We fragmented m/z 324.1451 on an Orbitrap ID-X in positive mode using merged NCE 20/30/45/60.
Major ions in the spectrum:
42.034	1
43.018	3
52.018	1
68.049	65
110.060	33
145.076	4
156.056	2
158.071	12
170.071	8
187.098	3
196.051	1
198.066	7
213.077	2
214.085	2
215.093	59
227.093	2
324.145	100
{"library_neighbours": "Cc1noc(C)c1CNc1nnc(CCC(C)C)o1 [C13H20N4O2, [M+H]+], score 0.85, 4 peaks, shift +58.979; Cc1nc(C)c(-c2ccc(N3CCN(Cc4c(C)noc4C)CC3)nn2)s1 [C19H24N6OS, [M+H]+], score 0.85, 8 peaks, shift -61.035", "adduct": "[M+H]+", "neutral_mass": "323.1382", "candidate_formulas": "C17H17N5O2 (-1.2 ppm), C11H23Cl2N7 (-4.3 ppm), C10H22FN7S2 (+5.0 ppm); 18 CHNOPSFCl formulas within 5 ppm", "formula": "C17H17N5O2", "precursor_ion": "C17H18N5O2+", "smiles": "Cc1noc(C)c1CN1CC(O)=C(c2nc3ccccc3[nH]2)C1=N"}
